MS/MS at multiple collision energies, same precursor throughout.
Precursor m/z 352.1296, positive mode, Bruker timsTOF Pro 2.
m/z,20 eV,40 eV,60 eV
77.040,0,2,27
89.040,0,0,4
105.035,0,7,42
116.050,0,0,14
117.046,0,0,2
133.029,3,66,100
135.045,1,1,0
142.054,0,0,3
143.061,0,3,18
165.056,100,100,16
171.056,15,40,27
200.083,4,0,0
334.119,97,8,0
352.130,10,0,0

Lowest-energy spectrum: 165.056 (C9H9O3+) on top. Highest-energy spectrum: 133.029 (C8H5O2+) on top.
Question: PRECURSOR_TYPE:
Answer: [M+H]+
Question: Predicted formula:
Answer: C19H17N3O4
Question: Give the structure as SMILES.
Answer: COc1ccc(CNC(=O)c2ccc(-n3cccn3)cc2)cc1C(=O)O
Question: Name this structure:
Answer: 2-methoxy-5-({[4-(1H-pyrazol-1-yl)phenyl]formamido}methyl)benzoic acid
